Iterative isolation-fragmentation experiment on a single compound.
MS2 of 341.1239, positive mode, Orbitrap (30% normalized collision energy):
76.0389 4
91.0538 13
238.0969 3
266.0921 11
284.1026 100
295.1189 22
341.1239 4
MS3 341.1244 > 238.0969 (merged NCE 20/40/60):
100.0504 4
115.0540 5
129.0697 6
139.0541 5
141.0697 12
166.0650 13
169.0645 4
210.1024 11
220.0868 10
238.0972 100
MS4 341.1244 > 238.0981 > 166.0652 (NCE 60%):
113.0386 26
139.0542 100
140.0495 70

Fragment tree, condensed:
C17H17N4O4+ -(C3H5NO3)-> C14H12N3O+
{"adduct": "[M+H]+", "formula": "C17H16N4O4", "smiles": "O=C(O)CNC(=O)c1c(=O)cc(CCc2ccccc2)n2[nH]cnc12", "name": "Enarodustat"}
